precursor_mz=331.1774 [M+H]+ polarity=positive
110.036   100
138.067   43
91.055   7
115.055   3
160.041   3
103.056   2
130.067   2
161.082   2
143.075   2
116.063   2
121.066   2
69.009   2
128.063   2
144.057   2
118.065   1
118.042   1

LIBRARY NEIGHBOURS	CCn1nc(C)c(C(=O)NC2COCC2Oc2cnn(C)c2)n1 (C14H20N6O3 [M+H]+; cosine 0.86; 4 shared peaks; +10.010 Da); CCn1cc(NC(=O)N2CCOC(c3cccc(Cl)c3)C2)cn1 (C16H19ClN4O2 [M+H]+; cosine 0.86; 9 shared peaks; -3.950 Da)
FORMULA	C17H22N4O3
PRECURSOR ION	C17H23N4O3+
FRAGMENTS	138.067 C6H8N3O+; 115.055 C9H7+; 110.036 C4H4N3O+; 91.055 C7H7+
DIAGNOSTIC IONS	91.055 = benzyl/tropylium
NAME	4-(2-ethyl-5-methyl-2H-1,2,3-triazole-4-carbonyl)-2-(3-methoxyphenyl)morpholine
SMILES	CCn1nc(C)c(C(=O)N2CCOC(c3cccc(OC)c3)C2)n1
INSTRUMENT	Bruker timsTOF Pro 2
COLLISION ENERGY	60 eV
CCS	181.4
